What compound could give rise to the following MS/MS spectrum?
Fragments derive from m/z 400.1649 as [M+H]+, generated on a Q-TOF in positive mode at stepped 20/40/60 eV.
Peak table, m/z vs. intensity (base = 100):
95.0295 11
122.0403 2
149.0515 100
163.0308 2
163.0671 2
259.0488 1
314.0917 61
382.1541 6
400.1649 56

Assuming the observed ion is [M+H]+, M is 400.1649 - 1.0073 = 399.1576 Da.
Within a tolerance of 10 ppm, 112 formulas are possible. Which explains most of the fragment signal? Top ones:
C21H25ClF3NO -0.1 ppm, 100%
C19H21F4N3O2 +1.6 ppm, 100%
C17H18FN9O2 +2.2 ppm, 100%
C17H26FN5OS2 +3.4 ppm, 100%
Fragment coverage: C19H21F4N3O2 equals C17H18FN9O2. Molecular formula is C19H21F4N3O2 (+1.6 ppm, RDBE 9).
Fragment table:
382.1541 C19H20F4N3O+, loss of water (H2O)
314.0917 C14H12F4N3O+, loss of C5H10O
149.0515 C8H6FN2+, loss of C11H16F3NO2
95.0295 C6H4F+, loss of C13H18F3N3O2
Spectrum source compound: OC1(CCN2CCC(c3nc(-c4cccc(F)c4)no3)(C(F)(F)F)C2)CCC1, C19H21F4N3O2.
